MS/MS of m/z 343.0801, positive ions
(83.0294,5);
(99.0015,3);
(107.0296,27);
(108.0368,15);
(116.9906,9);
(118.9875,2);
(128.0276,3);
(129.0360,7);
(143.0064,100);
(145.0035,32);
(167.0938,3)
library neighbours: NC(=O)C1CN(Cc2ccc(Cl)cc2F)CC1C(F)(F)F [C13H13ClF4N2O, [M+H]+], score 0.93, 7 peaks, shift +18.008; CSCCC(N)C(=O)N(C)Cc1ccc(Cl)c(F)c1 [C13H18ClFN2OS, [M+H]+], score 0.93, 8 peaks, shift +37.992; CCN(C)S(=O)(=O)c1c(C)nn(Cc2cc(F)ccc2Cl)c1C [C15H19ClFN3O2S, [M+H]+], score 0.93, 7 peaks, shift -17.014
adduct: [M+H]+
formula: C14H16ClFN4OS
precursor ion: C14H17ClFN4OS+
fragments: 143.0064 C7H5ClF+; 108.0368 C7H5F+; 107.0296 C7H4F+
smiles: Cc1nnc(SCc2cc(Cl)ccc2F)n1CC(=O)N(C)C
name: 2-(3-{[(5-chloro-2-fluorophenyl)methyl]sulfanyl}-5-methyl-4H-1,2,4-triazol-4-yl)-N,N-dimethylacetamide
instrument: Bruker timsTOF Pro 2
collision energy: 60 eV
ccs: 173.4
